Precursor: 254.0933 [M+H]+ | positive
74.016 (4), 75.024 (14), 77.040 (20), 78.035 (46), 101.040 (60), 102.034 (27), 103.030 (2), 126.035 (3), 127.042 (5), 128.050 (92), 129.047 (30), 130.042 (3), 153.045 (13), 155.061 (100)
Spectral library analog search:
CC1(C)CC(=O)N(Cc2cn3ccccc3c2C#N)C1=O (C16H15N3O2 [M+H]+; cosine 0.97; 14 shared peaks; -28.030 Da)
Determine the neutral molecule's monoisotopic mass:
253.0851
Based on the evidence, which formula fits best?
C14H11N3O2
Formula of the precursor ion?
C14H12N3O2+
Suggested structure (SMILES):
N#Cc1c(CN2C(=O)CCC2=O)cn2ccccc12
Instrument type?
Bruker timsTOF Pro 2
Energy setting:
60 eV
CCS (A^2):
156.8
